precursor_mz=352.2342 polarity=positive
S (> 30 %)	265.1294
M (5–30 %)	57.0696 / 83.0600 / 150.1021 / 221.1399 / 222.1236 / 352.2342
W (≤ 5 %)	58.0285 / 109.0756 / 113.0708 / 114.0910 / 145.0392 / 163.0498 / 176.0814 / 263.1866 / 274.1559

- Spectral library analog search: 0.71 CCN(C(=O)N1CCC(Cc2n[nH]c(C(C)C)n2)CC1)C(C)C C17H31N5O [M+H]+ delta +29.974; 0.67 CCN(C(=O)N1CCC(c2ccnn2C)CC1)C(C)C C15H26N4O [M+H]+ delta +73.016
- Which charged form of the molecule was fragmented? [M+H]+
- Formula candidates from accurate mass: C15H31F2N5S (+0.3 ppm), C17H29N5O3 (-0.3 ppm), C14H30FN5O4 (-3.6 ppm), C17H32ClF2N3 (+4.7 ppm); 8 CHNOPSFCl formulas within 5 ppm
- Give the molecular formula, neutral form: C17H29N5O3
- Formula, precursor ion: C17H30N5O3+
- From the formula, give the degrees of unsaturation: 6
- Structure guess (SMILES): COCC(=O)NC1CN(C(=O)N(C)CC(C)C)CC1c1nccn1C
- Instrument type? Orbitrap ID-X
- Energy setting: NCE 30%
